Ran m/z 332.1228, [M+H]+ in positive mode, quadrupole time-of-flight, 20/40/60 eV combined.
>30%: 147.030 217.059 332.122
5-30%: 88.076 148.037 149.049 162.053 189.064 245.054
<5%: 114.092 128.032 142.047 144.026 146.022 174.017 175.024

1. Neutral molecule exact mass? 331.1144
2. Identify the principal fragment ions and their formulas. 245.054 C10H8F3N2O2+; 217.059 C9H8F3N2O+; 189.064 C8H8F3N2+; 148.037 C6H5F3N+; 147.030 C6H4F3N+; 88.076 C4H10NO+
3. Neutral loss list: C4H9NO (morpholine) to 245.054
4. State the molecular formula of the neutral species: C14H16F3N3O3
5. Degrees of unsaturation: 7
6. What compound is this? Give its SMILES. CC(NC(=O)c1ccncc1C(F)(F)F)C(=O)N1CCOCC1
